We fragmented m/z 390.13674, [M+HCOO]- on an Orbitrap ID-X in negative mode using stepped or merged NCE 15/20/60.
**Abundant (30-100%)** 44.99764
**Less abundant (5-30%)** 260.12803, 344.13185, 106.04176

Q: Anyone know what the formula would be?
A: C19H23NO3S
Q: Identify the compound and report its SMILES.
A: c1ccc(C(O)(CNC(=O)Cc2ccc(OCC)cc2)C2CC2)s1
